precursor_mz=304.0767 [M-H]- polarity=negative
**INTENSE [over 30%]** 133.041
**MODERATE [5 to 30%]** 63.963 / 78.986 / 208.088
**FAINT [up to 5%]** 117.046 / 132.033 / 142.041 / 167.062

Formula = C14H15N3O3S
Fragments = 208.088 C13H10N3-, 133.041 C7H5N2O-, 132.033 C7H4N2O-, 78.986 CH3O2S-, 63.963 O2S-
Smiles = Cc1cccc(C(=O)Nc2ccccc2NS(C)(=O)=O)n1
Instrument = Bruker timsTOF Pro 2
Collision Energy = 60 eV
Ccs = 170.6
